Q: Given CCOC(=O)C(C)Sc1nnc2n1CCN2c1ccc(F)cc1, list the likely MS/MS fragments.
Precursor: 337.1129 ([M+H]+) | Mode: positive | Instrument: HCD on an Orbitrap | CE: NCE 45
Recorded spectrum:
77.0054 / 22 | 105.0366 / 5 | 138.0712 / 4 | 166.0120 / 8 | 178.0774 / 11 | 180.0931 / 9 | 203.0725 / 5 | 205.0884 / 32 | 207.0387 / 23 | 235.0449 / 8 | 236.0527 / 100 | 237.0605 / 64 | 263.0762 / 25 | 291.0713 / 11 | 309.0816 / 18 | 337.1128 / 10
